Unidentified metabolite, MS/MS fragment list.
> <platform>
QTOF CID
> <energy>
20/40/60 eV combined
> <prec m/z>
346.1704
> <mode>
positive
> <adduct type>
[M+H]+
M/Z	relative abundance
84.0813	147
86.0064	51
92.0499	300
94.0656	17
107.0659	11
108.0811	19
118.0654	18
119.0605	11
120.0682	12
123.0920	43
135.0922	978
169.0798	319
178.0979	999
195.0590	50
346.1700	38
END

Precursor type [M+H]+; M(neutral) = 346.1704 - 1.0073 = 345.1631 Da.
Taking C17H23N5OS from the 45 candidates at 10 ppm (+2.3 ppm error, RDBE 9).
Going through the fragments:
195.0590 C9H11N2OS+, loss of C8H13N3
178.0979 C9H12N3O+, loss of C8H12N2S
169.0798 C8H13N2S+, loss of C9H11N3O
135.0922 C8H11N2+, loss of C9H13N3OS
92.0499 C6H6N+, loss of C11H18N4OS
86.0064 C3H4NS+, loss of C14H20N4O
84.0813 C5H10N+, loss of C12H14N4OS; tetrahydropyridinium (piperidine type)
The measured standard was N-{[2-(dimethylamino)pyridin-3-yl]methyl}-2-(1,3-thiazol-2-yl)piperidine-1-carboxamide (C17H23N5OS), SMILES CN(C)c1ncccc1CNC(=O)N1CCCCC1c1nccs1.
Isomeric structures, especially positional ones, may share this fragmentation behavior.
